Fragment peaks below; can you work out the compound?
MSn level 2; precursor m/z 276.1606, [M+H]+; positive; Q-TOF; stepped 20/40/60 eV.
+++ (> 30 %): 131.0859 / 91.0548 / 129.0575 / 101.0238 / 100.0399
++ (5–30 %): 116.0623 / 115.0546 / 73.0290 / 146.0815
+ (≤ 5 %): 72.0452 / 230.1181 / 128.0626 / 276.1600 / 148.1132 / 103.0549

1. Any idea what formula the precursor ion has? C16H22NO3+
2. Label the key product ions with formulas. 131.0859 C10H11+, 129.0575 C9H7N+, 101.0238 C4H5O3+, 100.0399 C4H6NO2+, 91.0548 C7H7+
3. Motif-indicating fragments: 91.0548 = benzyl/tropylium
4. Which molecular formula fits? C16H21NO3
5. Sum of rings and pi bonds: 7
6. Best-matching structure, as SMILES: CCOC(=O)CCC(=O)NC1(C)Cc2ccccc2C1
